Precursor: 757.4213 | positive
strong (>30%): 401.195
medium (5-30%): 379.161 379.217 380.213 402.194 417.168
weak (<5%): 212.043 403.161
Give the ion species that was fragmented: [2M+H]+
Exact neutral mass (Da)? 378.2056
Assigned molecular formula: C22H26N4O2
MS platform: Bruker timsTOF Pro 2
Which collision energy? 20/40/60 eV combined
CCS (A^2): 266.8
